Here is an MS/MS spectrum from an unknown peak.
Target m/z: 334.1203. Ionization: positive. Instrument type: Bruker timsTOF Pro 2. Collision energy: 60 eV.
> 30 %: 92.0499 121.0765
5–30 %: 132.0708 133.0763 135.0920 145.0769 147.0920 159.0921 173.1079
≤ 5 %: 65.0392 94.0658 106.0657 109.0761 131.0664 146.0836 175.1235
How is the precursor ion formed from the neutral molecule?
[M+H]+
MolecularFormula:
C14H18F3N3OS
Predicted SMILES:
Cc1cccc(N2CCC(NC(=O)CSC(F)(F)F)CC2)n1
Name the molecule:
N-[1-(6-methylpyridin-2-yl)piperidin-4-yl]-2-[(trifluoromethyl)sulfanyl]acetamide
